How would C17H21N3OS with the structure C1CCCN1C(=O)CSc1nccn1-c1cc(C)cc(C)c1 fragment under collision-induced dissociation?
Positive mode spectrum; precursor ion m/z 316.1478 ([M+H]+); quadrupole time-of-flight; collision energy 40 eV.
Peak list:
strong (>30%): 158.097 245.075 [C13H13N2OS+] 203.065 [C11H11N2S+]
medium (5-30%): 217.080 [C12H13N2S+] 145.089 131.086 144.081 184.100 143.073
weak (<5%): 202.057 [C11H10N2S+] 183.093 130.065 141.071
